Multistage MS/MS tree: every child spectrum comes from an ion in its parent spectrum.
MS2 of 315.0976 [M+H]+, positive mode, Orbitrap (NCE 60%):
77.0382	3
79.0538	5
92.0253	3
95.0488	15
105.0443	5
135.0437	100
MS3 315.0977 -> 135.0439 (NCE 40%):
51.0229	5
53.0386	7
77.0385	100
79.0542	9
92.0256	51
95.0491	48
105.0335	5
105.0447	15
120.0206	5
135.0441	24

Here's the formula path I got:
C16H15N2O5+ -(C8H8N2O3)-> C8H7O2+
{"formula": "C16H14N2O5", "smiles": "COc1ccccc1C(=O)NN1C(=O)C2C3C=CC(O3)C2C1=O"}
